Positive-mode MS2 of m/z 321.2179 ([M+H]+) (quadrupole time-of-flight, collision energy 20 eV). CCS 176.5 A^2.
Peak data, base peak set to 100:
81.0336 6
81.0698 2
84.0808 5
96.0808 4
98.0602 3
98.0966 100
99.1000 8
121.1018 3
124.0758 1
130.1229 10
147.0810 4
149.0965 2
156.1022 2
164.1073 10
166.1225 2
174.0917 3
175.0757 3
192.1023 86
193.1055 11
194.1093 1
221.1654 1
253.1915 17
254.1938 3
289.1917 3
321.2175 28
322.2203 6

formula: C18H28N2O3
fragments: 253.1915 C14H25N2O2+, 192.1023 C11H14NO2+, 98.0966 C6H12N+
smiles: COC1CCC(NC(=O)N2CCCCCC2c2ccco2)CC1
